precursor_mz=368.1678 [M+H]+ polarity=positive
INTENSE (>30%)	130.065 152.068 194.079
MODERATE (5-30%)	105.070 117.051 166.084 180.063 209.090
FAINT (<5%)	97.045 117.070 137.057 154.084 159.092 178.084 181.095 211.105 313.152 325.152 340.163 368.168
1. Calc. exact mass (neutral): 367.1620
2. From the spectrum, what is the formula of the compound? C17H20F3N5O
3. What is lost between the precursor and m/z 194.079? C9H10N4
4. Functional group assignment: amide; benzene ring; piperidine; trifluoromethyl
5. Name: 2-{5-[(4-methylphenyl)methyl]-2H-1,2,3,4-tetrazol-2-yl}-1-[3-(trifluoromethyl)piperidin-1-yl]ethan-1-one
6. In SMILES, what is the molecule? Cc1ccc(Cc2nnn(CC(=O)N3CCCC(C(F)(F)F)C3)n2)cc1
7. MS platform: Orbitrap ID-X
8. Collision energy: NCE 30
